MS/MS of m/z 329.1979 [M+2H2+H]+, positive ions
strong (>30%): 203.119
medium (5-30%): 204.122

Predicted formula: C18H20N4O2. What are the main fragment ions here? 203.119 C12H15N2O+. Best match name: N-[(2R,3S)-2-(1-methyl-1H-pyrazol-4-yl)oxan-3-yl]-1H-indole-4-carboxamide. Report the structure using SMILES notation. n1cc(C2OCCCC2NC(=O)c2cccc3[nH]ccc23)cn1C. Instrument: Bruker timsTOF Pro 2. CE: 20 eV. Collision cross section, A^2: 173.3.
